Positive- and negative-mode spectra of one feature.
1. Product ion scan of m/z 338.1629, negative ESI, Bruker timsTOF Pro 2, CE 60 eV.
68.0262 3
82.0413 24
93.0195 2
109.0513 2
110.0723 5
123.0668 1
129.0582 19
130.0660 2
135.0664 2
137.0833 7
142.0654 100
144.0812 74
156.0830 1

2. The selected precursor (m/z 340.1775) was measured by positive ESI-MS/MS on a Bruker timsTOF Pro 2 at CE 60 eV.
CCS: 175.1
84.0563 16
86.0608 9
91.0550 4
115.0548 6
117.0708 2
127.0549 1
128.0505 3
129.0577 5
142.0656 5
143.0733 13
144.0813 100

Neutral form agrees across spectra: 339.1702 from 338.1629 as [M-H]-; 339.1702 from 340.1775 as [M+H]+.
FORMULA: C18H21N5O2
FRAGMENTS: from the [M+H]+ precursor, 144.0813 C10H10N+, 143.0733 C10H9N+, 115.0548 C9H7+, 86.0608 C4H8NO+, 84.0563 C3H6N3+
SMILES: C1COCC(c2ncnn2C)N1C(=O)Cc1c[nH]c2cccc(C)c12
